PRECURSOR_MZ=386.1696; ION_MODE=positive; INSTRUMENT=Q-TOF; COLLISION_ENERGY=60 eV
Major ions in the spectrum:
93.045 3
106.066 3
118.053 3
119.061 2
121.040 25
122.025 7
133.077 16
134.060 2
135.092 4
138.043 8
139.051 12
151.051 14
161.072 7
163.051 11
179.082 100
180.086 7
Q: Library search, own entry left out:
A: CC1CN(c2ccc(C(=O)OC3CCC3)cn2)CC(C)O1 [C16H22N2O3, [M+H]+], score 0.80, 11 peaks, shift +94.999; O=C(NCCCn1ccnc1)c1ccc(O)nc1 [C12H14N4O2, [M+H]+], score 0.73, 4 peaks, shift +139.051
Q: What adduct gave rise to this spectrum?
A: [M+H]+
Q: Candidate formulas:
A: C18H22F3N3O3 (+2.6 ppm), C15H27Cl2F2N5 (+3.0 ppm), C13H29ClN5O4P (-5.8 ppm), C14H18F3N9O (+9.6 ppm); 86 CHNOPSFCl formulas within 10 ppm
Q: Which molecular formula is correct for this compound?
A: C18H22F3N3O3
Q: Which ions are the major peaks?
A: 93.045 C5H5N2+
Q: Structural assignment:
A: O=C(COC(=O)c1ccc(NC2CC2)nc1)NC1CCCC(C(F)(F)F)C1
